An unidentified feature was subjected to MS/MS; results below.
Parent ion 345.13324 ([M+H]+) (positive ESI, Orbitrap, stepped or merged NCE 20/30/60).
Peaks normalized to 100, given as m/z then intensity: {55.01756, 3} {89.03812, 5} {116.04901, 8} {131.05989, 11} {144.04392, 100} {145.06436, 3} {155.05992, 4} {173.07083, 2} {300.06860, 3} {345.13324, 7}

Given [M+H]+, one obtains M = 345.13324 - 1.0073 = 344.1260 Da.
40 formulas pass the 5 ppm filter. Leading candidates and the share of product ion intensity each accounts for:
C10H14F2N10O2 -2.8 ppm, 98%
C20H16N4O2 -4.0 ppm, 96%
C11H18FN8O2P -4.3 ppm, 98%
Coverage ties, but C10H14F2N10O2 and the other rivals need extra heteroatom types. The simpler C20H16N4O2 is right (-4.0 ppm; RDBE 15).
Interpreting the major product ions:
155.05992 C10H7N2+, loss of C10H10N2O2
144.04392 C9H6NO+, loss of C11H11N3O
131.05989 C8H7N2+, loss of C12H10N2O2
116.04901 C8H6N+, loss of C12H11N3O2
55.01756 C3H3O+, loss of C17H14N4O
Fragment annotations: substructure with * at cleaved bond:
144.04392 *C(=O)c1cc2ccccc2[nH]1
116.04901 *c1cc2ccccc2[nH]1
Correct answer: O=C(c1cc2ccccc2[nH]1)N1CC(c2nc(-c3ccccc3)no2)C1 with formula C20H16N4O2
